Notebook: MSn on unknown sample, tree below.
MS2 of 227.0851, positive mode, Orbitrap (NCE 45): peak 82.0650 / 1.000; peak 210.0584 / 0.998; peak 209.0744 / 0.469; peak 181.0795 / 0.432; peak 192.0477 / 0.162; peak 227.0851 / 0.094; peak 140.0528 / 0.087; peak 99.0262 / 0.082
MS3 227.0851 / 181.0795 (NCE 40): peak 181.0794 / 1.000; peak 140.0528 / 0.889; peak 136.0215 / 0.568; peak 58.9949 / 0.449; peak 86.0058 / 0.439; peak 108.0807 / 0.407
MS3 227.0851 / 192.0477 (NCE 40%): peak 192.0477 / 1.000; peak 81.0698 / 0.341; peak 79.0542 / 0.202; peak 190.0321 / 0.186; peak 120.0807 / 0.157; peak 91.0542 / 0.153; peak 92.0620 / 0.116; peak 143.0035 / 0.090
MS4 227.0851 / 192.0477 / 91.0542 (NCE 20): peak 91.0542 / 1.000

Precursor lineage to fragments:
C10H15N2O2S+, minus CH2O2 gives C9H13N2S+
C10H15N2O2S+, minus H5NO gives C10H10NOS+
- How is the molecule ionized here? [M+H]+
- Which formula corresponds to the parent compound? C10H14N2O2S
- Structure, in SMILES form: O=C(O)c1csc(CC2CCNCC2)n1
